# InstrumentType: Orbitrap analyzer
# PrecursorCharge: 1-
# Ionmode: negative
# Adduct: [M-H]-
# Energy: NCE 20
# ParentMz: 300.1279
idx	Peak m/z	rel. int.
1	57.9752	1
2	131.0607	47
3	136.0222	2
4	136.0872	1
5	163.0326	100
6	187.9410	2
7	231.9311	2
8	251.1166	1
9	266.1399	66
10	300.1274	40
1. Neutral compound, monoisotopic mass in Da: 301.1361
2. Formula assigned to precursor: C15H18N5S-
3. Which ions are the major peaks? 163.0326 C8H7N2S-
4. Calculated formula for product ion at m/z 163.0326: C8H7N2S-
5. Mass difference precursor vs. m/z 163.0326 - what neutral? C7H11N3
6. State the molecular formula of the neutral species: C15H19N5S
7. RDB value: 9
8. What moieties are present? aniline nitrogen, benzene ring
9. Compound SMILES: Cc1ccc(NC(=S)NN(C)c2nc(C)cnc2C)cc1
